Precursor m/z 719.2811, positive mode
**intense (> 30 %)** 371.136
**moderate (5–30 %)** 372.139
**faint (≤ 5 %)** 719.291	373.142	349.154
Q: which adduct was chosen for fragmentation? [2M+Na]+
What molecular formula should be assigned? C16H20F4N2O2
MS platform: Bruker timsTOF Pro 2
Collision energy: 20 eV
Collision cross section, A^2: 248.2
